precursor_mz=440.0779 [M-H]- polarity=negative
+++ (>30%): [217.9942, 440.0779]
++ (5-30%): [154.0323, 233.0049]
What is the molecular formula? C18H23N3O4S3
Known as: 1-{[4-(DIMETHYLCARBAMOYL)THIOPHEN-2-YL]SULFONYL}-N-[(THIOPHEN-2-YL)METHYL]PIPERIDINE-4-CARBOXAMIDE
Compound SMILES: CN(C)C(=O)c1csc(S(=O)(=O)N2CCC(C(=O)NCc3cccs3)CC2)c1
Which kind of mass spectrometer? Orbitrap ID-X
Energy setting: NCE 20%
